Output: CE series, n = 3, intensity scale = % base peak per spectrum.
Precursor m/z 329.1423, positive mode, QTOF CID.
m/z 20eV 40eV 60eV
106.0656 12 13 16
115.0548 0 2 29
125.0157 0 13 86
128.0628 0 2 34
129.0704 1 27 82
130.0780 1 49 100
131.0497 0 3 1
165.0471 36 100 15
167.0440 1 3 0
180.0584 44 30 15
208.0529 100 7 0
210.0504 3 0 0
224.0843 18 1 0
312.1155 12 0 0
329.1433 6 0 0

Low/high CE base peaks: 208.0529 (C11H11ClNO+) / 130.0780 (C10H10+).
Ionization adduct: [M+H]+. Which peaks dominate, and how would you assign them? 312.1155 C19H19ClNO+; 224.0843 C12H15ClNO+; 208.0529 C11H11ClNO+; 180.0584 C10H11ClN+; 165.0471 C10H10Cl+; 130.0780 C10H10+; 129.0704 C10H9+; 128.0628 C10H8+. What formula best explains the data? C19H21ClN2O. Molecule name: 3-amino-1-[2-(4-chlorophenyl)pyrrolidin-1-yl]-3-phenylpropan-1-one. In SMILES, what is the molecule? NC(CC(=O)N1CCCC1c1ccc(Cl)cc1)c1ccccc1.
